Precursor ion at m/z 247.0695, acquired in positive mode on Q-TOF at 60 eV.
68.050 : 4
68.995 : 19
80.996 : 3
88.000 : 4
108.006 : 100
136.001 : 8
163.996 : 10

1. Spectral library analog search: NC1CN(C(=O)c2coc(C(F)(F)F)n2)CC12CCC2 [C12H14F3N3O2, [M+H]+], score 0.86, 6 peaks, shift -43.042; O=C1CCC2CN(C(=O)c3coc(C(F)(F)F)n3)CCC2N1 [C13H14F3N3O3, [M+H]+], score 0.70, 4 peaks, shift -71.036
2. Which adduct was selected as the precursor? [M+H-NH3]+
3. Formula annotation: C10H12F3N3O2
4. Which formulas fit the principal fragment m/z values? 163.996 C5HF3NO2+; 136.001 C4HF3NO+; 108.006 C3HF3N+; 68.995 CF3+; 68.050 C4H6N+
5. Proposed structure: C(F)(F)(F)c1nc(C(=O)N(C)C2CC(N)C2)co1
